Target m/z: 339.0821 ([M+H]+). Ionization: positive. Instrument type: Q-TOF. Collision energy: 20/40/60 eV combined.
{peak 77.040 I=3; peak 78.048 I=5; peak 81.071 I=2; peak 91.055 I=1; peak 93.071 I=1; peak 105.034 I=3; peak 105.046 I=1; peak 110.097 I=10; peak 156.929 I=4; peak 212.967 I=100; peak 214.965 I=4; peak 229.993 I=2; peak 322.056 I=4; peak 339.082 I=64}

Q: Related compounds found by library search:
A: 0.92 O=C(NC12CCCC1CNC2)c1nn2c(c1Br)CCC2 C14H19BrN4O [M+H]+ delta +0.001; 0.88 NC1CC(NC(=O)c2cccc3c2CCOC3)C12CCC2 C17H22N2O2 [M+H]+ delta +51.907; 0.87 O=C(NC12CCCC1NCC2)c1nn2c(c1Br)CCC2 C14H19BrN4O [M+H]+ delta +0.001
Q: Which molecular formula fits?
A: C14H19BrN4O
Q: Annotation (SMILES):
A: NC1CN(C(=O)c2nn3c(c2Br)CCC3)CC12CCC2
